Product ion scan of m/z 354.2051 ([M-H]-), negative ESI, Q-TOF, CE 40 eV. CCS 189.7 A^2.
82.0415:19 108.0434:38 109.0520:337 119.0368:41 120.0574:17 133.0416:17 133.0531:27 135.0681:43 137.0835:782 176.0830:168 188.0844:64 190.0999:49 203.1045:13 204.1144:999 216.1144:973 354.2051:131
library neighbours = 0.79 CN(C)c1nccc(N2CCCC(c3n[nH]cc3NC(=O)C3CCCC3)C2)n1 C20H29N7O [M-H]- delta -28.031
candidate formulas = C20H28F3NO (+0.2 ppm), C18H25N7O (+0.9 ppm), C11H30N7O4P (+7.6 ppm); 35 CHNOPSFCl formulas within 10 ppm
formula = C18H25N7O
smiles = CCNc1nccnc1N1CCC(c2cc(O)nc(N3CCCC3)n2)C1
name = 6-{1-[3-(ethylamino)pyrazin-2-yl]pyrrolidin-3-yl}-2-(pyrrolidin-1-yl)pyrimidin-4-ol
